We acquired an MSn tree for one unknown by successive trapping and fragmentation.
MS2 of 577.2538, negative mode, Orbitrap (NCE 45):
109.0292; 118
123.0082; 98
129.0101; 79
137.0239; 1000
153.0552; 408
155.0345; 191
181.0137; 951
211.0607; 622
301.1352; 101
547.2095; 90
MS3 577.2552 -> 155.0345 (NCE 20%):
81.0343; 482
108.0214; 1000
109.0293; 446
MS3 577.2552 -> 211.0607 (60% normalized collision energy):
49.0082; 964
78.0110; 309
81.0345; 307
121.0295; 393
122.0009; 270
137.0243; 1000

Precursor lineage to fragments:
C32H37N2O8- -(C25H30N2O4)-> C7H7O4-
C32H37N2O8- -(C22H26N2O3)-> C10H11O5-
Which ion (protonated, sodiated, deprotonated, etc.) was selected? [M-H]-
Give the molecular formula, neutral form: C32H38N2O8
Identify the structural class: Alkaloids and derivatives > Yohimbine alkaloids
Can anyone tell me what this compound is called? Deserpidine
Assigned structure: COC(=O)C1C2CC3c4[nH]c5ccccc5c4CCN3CC2CC(OC(=O)c2cc(OC)c(OC)c(OC)c2)C1OC
